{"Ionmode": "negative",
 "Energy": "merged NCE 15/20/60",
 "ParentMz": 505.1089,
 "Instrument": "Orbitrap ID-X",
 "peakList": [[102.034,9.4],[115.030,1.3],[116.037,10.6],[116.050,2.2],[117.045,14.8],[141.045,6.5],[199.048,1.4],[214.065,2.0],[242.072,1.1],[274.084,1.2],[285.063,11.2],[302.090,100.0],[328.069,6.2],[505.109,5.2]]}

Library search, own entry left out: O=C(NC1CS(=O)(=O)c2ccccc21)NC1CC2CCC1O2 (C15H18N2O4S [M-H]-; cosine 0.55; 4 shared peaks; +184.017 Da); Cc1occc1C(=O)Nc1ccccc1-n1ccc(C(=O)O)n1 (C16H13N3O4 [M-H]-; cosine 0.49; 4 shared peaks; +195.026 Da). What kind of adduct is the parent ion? [M-H]-. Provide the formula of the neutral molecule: C24H16F6N4O2. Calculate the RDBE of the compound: 16. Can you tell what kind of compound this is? Stilbenes. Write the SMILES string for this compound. N#Cc1ccc(CC(=NNC(=O)Nc2ccc(OC(F)(F)F)cc2)c2cccc(C(F)(F)F)c2)cc1. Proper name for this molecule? Metaflumizone.
